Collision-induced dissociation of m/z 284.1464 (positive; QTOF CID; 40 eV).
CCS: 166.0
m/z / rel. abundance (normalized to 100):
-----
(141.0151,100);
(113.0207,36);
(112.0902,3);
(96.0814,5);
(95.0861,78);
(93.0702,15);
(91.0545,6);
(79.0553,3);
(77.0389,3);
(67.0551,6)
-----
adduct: [M+H]+
candidate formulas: C12H20F3NO3 (-1.4 ppm), C15H19F2NO2 (+2.6 ppm), C9H22ClN5O3 (-7.0 ppm); 17 CHNOPSFCl formulas within 10 ppm
formula: C15H19F2NO2
fragments: 141.0151 C7H3F2O+; 113.0207 C6H3F2+; 96.0814 C6H10N+; 95.0861 C7H11+; 93.0702 C7H9+; 91.0545 C7H7+; 67.0551 C5H7+
smiles: O(C)C1C(C)C(NC(=O)c2cc(F)cc(F)c2)C1(C)C
